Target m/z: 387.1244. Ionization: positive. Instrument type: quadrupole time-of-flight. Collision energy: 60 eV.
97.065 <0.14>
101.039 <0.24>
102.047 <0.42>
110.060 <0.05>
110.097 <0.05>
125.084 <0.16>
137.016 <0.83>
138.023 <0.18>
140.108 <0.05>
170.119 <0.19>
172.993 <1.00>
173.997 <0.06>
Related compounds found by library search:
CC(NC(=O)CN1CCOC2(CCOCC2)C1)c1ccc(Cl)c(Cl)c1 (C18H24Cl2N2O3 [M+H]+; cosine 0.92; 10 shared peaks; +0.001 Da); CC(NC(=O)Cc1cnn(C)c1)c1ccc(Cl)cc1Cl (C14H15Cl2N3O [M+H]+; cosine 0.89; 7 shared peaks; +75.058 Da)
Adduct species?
[M+H]+
Elemental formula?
C18H24Cl2N2O3
Annotated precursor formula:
C18H25Cl2N2O3+
What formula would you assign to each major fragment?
172.993 C8H7Cl2+, 137.016 C8H6Cl+, 102.047 C8H6+
From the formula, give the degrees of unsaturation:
7
Structure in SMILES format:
C1CN(CC(=O)NC(C)c2ccc(Cl)cc2Cl)CC2(CCOCC2)O1
